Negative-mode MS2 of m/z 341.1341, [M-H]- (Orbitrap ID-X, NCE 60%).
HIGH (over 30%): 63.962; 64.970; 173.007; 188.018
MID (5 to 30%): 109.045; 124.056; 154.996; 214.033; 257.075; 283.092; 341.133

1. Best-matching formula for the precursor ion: C16H22FN2O3S-
2. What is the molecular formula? C16H23FN2O3S
3. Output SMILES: C1CN(C2CCOCC2)CC1NS(=O)(=O)c1ccc(F)cc1C
